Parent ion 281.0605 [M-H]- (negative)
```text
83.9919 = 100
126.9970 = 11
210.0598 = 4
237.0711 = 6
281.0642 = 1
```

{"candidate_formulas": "C12H20ClFS2 (-0.4 ppm), C12H14N2O4S (+1.2 ppm), C13H15FN2S2 (+6.1 ppm), C11H17Cl2FN2O (-8.6 ppm); 46 CHNOPSFCl formulas within 10 ppm", "formula": "C12H14N2O4S", "fragments": "237.0711 C11H13N2O2S-, 126.9970 C4H3N2OS-, 83.9919 C3H2NS-", "neutral_losses": "CO2 (carbon dioxide) to 237.0711", "smiles": "O=C(c1cscn1)N1CC2COCCC2(C(=O)O)C1", "instrument": "Bruker timsTOF Pro 2", "collision_energy": "40 eV", "ccs": "166.2"}
